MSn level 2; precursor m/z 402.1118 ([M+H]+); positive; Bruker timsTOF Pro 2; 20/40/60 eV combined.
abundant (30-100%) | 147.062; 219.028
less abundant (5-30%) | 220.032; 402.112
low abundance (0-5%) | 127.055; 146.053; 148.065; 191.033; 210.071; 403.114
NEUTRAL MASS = 401.1032
PRECURSOR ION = C20H21FN3OS2+
FRAGMENTS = 219.028 C12H8FOS+
FORMULA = C20H20FN3OS2
RDBE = 12
GROUPS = amide; benzene ring; piperazine; thiophene; thiazole; aryl fluoride
SMILES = c1(C)cc(C(=O)N2CCN(c3ncc(C)s3)CC2)sc1-c1ccc(F)cc1
